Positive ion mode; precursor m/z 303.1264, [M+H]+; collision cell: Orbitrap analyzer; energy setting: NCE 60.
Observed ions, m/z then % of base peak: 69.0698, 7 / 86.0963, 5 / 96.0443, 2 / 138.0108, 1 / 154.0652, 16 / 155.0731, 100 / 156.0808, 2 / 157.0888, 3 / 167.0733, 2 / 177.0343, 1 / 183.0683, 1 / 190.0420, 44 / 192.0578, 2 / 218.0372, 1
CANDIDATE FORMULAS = C14H22O5S (+1.1 ppm), C17H19ClN2O (+1.8 ppm), C11H23FO6S (-2.7 ppm); 21 CHNOPSFCl formulas within 5 ppm
FORMULA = C17H19ClN2O
SMILES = O=C(Cc1cccn1-c1ccc(Cl)cc1)NC1CCCC1
